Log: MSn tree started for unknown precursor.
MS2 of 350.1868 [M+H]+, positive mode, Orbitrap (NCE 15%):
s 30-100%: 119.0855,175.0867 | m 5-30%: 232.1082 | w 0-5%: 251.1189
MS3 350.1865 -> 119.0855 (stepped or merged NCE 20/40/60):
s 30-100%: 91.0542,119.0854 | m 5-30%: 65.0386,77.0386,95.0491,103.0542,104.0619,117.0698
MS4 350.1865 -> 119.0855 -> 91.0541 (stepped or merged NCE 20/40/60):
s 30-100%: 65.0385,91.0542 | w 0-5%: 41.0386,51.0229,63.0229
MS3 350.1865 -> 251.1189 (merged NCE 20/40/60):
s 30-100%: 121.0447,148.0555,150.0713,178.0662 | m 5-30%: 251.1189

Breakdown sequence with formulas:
C21H24N3O2+ -(C12H13N3O2)-> C9H11+ -(C2H4)-> C7H7+
{"formula": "C21H23N3O2", "smiles": "Cc1ccc(C(C)N(C)C(=O)NCc2cc(-c3ccccc3)on2)cc1"}
